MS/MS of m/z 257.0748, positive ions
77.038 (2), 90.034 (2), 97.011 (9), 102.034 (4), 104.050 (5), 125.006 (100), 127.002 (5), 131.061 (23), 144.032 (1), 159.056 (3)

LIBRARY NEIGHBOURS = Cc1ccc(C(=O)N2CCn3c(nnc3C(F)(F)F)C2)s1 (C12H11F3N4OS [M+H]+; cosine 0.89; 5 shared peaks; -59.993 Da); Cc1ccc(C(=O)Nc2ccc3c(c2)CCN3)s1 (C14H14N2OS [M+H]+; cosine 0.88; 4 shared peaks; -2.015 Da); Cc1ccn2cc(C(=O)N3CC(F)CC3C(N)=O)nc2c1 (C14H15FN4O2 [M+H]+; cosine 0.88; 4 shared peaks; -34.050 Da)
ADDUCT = [M+H]+
FORMULA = C14H12N2OS
SMILES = Cc1ccc(C(=O)N(C)c2cccc(C#N)c2)s1
INSTRUMENT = Bruker timsTOF Pro 2
COLLISION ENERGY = 40 eV
CCS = 157.7
